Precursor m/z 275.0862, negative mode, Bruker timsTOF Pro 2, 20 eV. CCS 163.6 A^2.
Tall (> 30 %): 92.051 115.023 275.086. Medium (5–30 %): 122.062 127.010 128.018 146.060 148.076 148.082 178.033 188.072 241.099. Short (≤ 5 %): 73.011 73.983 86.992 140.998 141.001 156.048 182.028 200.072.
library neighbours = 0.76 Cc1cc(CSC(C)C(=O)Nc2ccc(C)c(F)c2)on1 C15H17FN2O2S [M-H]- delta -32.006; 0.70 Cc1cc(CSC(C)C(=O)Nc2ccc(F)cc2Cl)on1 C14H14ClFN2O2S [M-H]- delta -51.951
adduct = [M-H]-
candidate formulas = C14H16N2O2S (+0.8 ppm), C13H18ClFO3 (+2.3 ppm), C12H18FO4P (+2.9 ppm); 36 CHNOPSFCl formulas within 10 ppm
formula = C14H16N2O2S
fragments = 148.076 C9H10NO-; 122.062 C7H8NO-; 92.051 C6H6N-
rdbe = 8
smiles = Cc1cc(CSC(C)C(=O)Nc2ccccc2)on1
name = 2-{[(3-methyl-1,2-oxazol-5-yl)methyl]sulfanyl}-N-phenylpropanamide
